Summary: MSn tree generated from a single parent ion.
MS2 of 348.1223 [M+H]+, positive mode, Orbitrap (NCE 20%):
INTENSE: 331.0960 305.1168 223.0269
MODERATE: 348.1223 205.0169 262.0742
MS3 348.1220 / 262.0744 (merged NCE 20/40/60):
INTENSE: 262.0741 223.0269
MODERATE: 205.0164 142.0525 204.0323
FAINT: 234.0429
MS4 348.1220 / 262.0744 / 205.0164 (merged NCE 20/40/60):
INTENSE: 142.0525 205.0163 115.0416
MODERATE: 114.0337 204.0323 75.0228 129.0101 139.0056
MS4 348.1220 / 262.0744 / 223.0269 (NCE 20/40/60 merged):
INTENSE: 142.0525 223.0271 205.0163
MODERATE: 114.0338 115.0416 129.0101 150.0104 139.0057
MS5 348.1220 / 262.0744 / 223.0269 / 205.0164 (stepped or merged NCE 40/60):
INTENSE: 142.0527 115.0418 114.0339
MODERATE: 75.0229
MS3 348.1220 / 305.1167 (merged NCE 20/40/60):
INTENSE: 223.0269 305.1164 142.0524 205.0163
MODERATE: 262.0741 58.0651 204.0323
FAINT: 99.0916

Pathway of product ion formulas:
C16H19ClN5O2+, minus C3H6N2O gives C13H13ClN3O+, minus C3H7N gives C10H6ClN2O+
C16H19ClN5O2+, minus CHNO gives C15H18ClN4O+
1. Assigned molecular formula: C16H18ClN5O2
2. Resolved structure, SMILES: c1(C(=O)N2CCCN(C(N)=O)CC2)ccn(-c2ccc(Cl)cc2)n1
3. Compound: 4-[1-(4-chlorophenyl)-1H-pyrazole-3-carbonyl]-1,4-diazepane-1-carboxamide
